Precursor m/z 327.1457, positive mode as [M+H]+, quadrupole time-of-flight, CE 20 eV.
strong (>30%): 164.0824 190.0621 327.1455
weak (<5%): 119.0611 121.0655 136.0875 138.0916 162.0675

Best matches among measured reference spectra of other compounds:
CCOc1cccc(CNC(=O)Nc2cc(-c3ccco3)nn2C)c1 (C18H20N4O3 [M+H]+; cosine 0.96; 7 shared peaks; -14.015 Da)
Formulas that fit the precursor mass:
C17H18N4O3 (+1.6 ppm), C9H19F5N4O3 (+2.1 ppm), C11H19N8O2P (+4.8 ppm), C12H24FN2O5P (-6.9 ppm), C14H28ClO4P (-9.0 ppm); 46 CHNOPSFCl formulas within 10 ppm
Formula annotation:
C17H18N4O3
What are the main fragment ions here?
190.0621 C9H8N3O2+; 164.0824 C8H10N3O+; 121.0655 C8H9O+
Which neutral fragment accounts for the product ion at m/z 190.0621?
C8H11NO
2D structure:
COc1cccc(CNC(=O)Nc2cc(-c3ccco3)nn2C)c1
Name:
3-[3-(furan-2-yl)-1-methyl-1H-pyrazol-5-yl]-1-[(3-methoxyphenyl)methyl]urea
